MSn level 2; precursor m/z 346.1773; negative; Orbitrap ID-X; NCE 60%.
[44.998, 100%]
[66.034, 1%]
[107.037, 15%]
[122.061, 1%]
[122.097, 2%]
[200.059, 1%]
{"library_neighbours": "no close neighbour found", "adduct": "[M+HCOO]-", "neutral_mass": "301.1790", "formula": "C17H23N3O2", "rdbe": "8", "groups": "methoxy, tertiary amine, urea, benzene ring, piperidine, alkyne", "smiles": "COc1ccc(NC(=O)NCC#CCN2CCCCC2)cc1"}
